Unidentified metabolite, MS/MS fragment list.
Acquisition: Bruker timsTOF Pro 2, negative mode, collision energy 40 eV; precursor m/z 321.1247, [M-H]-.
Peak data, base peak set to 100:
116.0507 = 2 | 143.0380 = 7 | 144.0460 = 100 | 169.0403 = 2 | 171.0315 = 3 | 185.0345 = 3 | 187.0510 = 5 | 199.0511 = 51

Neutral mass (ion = [M-H]-): 321.1247 + 1.0073 = 322.1320 Da.
The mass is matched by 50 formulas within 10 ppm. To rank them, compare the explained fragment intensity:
C19H18N2O3 +0.7 ppm, 100%
C12H18N8OS -1.4 ppm, 100%
C16H19FN2O4 -2.8 ppm, 100%
Fragment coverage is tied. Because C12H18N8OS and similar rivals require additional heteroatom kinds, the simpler C19H18N2O3 is chosen (+0.7 ppm; RDBE 12).
Consistent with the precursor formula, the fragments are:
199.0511 C11H7N2O2-, loss of C8H10O
187.0510 C10H7N2O2-, loss of C9H10O
171.0315 C10H5NO2-, loss of C9H12NO
144.0460 C9H6NO-, loss of C10H11NO2
143.0380 C9H5NO-, loss of C10H12NO2
Interpreted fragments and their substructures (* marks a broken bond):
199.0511 *CNC(=O)c1c[nH]c(=O)c2ccccc12
187.0510 *NC(=O)c1c[nH]c(=O)c2ccccc12
171.0315 *C(=O)c1c[nH]c(=O)c2ccccc12
144.0460 *c1c[nH]c(=O)c2ccccc12
What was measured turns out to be COc1ccc(CCNC(=O)c2c[nH]c(=O)c3ccccc23)cc1, i.e. C19H18N2O3.
